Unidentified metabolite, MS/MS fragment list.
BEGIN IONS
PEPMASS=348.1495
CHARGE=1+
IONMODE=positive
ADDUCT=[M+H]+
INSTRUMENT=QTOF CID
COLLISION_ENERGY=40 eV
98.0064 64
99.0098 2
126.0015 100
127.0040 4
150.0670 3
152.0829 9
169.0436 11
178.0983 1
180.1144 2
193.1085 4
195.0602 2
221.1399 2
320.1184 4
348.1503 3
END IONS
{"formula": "C16H21N5O2S", "smiles": "CCOc1cc(C)nc(N2CCN(C(=O)c3cnc(C)s3)CC2)n1"}
